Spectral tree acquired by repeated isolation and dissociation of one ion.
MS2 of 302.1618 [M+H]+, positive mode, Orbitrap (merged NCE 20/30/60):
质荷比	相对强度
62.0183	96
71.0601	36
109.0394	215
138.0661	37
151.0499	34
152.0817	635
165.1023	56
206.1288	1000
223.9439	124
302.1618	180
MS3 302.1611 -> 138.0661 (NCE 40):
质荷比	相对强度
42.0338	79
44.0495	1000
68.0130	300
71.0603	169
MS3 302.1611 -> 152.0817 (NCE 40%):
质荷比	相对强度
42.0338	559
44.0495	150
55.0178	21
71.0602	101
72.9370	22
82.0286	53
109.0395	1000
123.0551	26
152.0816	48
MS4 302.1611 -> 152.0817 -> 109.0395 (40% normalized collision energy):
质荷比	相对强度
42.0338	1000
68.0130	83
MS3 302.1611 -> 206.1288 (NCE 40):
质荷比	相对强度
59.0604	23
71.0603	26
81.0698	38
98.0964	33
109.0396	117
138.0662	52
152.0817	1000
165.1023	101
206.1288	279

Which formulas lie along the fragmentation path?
C15H20N5O2+ -(C9H12N2O)-> C6H8N3O+
C15H20N5O2+ -(C8H10N2O)-> C7H10N3O+ -(C2H5N)-> C5H5N2O+
C15H20N5O2+ -(C4H4N2O)-> C11H16N3O+
Candidate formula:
C15H19N5O2
Proposed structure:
Cn1cnc(N2CCCC(COc3ncccn3)C2)cc1=O
